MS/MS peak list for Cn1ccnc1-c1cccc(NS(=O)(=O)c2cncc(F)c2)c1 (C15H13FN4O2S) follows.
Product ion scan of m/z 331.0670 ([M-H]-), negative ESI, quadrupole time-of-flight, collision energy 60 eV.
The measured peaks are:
81.046 (6.2)
96.027 (13.5)
112.021 (13.8)
117.047 (12.8)
130.054 (19.2)
155.049 (3.8)
156.058 (2.4)
157.065 (100.0)
170.073 (87.5)
172.088 (81.6)
190.041 (3.4)
205.064 (3.5)
210.047 (18.5)
212.061 (2.3)
224.063 (8.1)
225.072 (3.3)
231.067 (7.4)
250.067 (5.5)
251.074 (29.5)
